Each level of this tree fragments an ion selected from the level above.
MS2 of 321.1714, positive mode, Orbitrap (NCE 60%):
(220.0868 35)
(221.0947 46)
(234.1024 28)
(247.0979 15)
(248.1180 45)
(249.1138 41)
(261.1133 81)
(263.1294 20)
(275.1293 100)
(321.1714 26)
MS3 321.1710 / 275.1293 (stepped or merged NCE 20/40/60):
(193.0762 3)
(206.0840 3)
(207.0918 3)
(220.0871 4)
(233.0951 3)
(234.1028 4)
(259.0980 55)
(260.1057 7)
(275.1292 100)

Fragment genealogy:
C19H21N4O+, minus C2H6O gives C17H15N4+
What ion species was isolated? [M+H]+
Which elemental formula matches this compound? C19H20N4O
Give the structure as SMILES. CNc1ccc(-c2nc(N3CCOCC3)cc3ccccc23)cn1
